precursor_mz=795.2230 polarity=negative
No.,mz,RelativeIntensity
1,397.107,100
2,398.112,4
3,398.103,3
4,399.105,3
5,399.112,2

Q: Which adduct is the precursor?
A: [2M-H]-
Q: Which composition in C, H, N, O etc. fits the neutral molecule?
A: C20H19ClN4O3
Q: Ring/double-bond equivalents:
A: 13
Q: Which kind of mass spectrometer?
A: Bruker timsTOF Pro 2
Q: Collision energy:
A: 60 eV
Q: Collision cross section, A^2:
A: 277.7
